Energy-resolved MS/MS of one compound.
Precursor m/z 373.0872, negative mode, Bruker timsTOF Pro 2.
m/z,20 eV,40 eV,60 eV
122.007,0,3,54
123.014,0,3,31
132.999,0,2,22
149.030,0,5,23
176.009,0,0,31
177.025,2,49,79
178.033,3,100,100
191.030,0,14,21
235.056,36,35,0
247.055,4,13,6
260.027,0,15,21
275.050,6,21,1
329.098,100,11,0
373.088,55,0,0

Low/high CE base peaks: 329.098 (C17H17N2O3S-) / 178.033 (C9H8NOS-).
adduct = [M-H]-
fragments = 329.098 C17H17N2O3S-; 275.050 C13H11N2O3S-; 247.055 C12H11N2O2S-; 235.056 C11H11N2O2S-; 191.030 C9H7N2OS-; 178.033 C9H8NOS-; 177.025 C9H7NOS-; 132.999 C7H3NS-
formula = C18H18N2O5S
smiles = c1(CN(C)C(=O)c2ccc3c(c2)NC(=O)C(C)S3)cc(C(=O)O)c(C)o1
